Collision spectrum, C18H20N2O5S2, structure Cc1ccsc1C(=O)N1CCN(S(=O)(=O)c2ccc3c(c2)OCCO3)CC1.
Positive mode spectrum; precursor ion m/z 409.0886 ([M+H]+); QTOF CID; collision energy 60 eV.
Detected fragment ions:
Tall [over 30%]: 125.0061 [C6H5OS+]
Medium [5 to 30%]: 97.0109 [C5H5S+] 127.0022
Short [up to 5%]: 107.0130 [C6H3O2+] 135.0446 [C8H7O2+]
CCS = 193.2
